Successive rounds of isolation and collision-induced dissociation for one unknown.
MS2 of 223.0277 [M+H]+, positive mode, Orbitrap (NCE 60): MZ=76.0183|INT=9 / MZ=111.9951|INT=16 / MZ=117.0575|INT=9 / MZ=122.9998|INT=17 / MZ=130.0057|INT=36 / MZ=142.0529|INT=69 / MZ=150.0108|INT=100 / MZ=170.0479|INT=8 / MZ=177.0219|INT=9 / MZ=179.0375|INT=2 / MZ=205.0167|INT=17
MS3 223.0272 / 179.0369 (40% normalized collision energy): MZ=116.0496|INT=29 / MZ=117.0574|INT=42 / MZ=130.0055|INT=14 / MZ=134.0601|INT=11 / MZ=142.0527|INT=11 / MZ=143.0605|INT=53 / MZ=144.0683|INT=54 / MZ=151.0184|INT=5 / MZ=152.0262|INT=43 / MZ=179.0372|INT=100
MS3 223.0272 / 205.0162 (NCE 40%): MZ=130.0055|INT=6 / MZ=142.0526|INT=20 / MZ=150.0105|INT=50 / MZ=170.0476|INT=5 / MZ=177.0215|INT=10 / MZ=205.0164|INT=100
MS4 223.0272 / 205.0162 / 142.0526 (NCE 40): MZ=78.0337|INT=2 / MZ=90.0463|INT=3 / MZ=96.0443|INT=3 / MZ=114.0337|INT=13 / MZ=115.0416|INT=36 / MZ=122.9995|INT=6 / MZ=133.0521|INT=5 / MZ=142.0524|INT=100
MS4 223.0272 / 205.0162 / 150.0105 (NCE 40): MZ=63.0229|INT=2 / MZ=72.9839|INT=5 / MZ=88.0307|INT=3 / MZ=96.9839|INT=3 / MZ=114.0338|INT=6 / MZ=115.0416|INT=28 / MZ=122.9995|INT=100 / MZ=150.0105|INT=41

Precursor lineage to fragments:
C10H8ClN2O2+, minus CO2 gives C9H8ClN2+
C10H8ClN2O2+, minus H2O gives C10H6ClN2O+, minus CClO gives C9H6N2+
C10H8ClN2O2+, minus H2O gives C10H6ClN2O+, minus C2HNO gives C8H5ClN+
- Formula: C10H7ClN2O2
- Compound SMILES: O=C(O)c1cccn1-c1ncccc1Cl
